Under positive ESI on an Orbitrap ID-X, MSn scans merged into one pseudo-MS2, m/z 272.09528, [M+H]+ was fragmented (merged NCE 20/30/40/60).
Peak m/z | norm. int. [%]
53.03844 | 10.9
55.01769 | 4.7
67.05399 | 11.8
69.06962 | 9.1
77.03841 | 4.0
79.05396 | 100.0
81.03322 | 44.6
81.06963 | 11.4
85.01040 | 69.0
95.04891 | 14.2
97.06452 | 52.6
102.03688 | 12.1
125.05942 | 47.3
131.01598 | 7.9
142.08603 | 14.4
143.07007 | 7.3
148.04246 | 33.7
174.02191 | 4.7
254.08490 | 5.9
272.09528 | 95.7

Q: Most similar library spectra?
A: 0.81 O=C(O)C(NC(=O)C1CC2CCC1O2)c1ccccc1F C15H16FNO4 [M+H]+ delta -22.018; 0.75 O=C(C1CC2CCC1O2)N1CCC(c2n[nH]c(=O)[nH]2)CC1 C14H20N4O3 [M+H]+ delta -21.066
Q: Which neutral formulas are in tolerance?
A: C12H17NO4S (+0.6 ppm), C11H15FN3O2P (-2.2 ppm), C7H18ClN5O2S (+3.8 ppm); 12 CHNOPSFCl formulas within 5 ppm
Q: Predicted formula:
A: C12H17NO4S
Q: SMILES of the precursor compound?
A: O=C(O)C1CC(NC(=O)C2CC3CCC2O3)CS1
